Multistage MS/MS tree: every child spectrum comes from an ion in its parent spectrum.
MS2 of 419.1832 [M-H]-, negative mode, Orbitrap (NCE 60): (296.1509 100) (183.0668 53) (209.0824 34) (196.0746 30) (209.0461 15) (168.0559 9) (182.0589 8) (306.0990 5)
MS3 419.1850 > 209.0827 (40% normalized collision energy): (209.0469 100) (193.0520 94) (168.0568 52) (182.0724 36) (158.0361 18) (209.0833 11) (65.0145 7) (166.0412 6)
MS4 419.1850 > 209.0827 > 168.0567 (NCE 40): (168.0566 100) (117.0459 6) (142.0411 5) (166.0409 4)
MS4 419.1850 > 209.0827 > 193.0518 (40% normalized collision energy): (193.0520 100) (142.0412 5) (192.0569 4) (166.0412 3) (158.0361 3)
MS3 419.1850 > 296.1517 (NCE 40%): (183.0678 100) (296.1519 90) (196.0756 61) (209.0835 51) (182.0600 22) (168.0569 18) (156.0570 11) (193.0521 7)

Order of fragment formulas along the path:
C22H23N6O3- -(C10H14N2O3)-> C12H9N4- -(C2H3N)-> C10H6N3-
C22H23N6O3- -(C10H14N2O3)-> C12H9N4- -(CH4)-> C11H5N4-
C22H23N6O3- -(C6H5NO2)-> C16H18N5O-
Question: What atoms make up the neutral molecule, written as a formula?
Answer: C22H24N6O3
Question: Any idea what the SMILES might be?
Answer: Nc1c(C(=O)NCc2ccco2)c2nc3ccccc3nc2n1CCN1CCOCC1
